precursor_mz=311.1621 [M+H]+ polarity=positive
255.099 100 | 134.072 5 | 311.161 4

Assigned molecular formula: C16H18N6O
Formula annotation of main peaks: 255.099 C12H11N6O+; 134.072 C7H8N3+
Molecular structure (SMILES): CC(C)(C)n1c(NC(=O)c2nccnc2N)nc2ccccc21
MS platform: Bruker timsTOF Pro 2
Which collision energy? 20 eV
Collision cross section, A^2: 170.6
